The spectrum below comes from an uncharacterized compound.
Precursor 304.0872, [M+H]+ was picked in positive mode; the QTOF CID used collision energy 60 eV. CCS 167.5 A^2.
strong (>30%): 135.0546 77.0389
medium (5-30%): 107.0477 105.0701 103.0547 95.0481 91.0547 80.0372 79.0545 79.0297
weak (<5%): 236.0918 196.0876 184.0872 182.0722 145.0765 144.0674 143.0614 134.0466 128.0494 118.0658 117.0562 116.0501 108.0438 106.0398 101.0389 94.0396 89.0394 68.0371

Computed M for [M+H]+: 304.0872 - 1.0073 = 303.0799
formula_candidates=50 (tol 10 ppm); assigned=C13H13N5O2S; error=+3.1 ppm; rdbe=10
Assign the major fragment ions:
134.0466 C5H4N5+, loss of C8H10O2S
105.0701 C8H9+, loss of C5H5N5O2S
103.0547 C8H7+, loss of C5H7N5O2S
91.0547 C7H7+, loss of C6H7N5O2S
77.0389 C6H5+, loss of C7H9N5O2S; phenyl
The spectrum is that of 2,5-dimethyl-N-{[1,2,4]triazolo[1,5-a]pyrimidin-2-yl}benzene-1-sulfonamide, C13H13N5O2S, SMILES n1c(NS(=O)(=O)c2cc(C)ccc2C)nn2cccnc12.
